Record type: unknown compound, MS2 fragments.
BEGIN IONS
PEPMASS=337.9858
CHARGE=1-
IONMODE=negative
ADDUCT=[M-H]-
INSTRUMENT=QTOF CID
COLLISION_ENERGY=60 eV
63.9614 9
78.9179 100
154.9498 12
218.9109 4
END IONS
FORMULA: C14H14BrNO2S
SMILES: Cc1ccc(CNS(=O)(=O)c2ccc(Br)cc2)cc1
